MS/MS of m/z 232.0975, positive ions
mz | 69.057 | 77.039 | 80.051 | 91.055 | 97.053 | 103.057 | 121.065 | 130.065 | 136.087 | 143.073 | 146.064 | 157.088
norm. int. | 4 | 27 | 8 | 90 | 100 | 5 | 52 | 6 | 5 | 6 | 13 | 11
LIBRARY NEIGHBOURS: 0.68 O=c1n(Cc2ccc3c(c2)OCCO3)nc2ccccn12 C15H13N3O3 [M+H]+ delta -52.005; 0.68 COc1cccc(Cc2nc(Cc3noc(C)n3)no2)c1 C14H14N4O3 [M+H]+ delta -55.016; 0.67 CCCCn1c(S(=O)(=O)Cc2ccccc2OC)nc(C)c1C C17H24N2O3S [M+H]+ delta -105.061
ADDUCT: [M+H-H2O]+
CANDIDATE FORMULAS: C13H15NO4 (+2.7 ppm), C8H16ClN5O2 (+6.2 ppm), C8H15F4NO3 (+8.0 ppm); 11 CHNOPSFCl formulas within 10 ppm
FORMULA: C13H15NO4
FRAGMENTS: 121.065 C8H9O+, 97.053 C5H7NO+, 91.055 C7H7+
SMILES: Cc1ccccc1OCC(=O)NC1(C(=O)O)CC1
NAME: 1-[2-(2-methylphenoxy)acetamido]cyclopropane-1-carboxylic acid
INSTRUMENT: Bruker timsTOF Pro 2
COLLISION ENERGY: 40 eV
CCS: 157.2
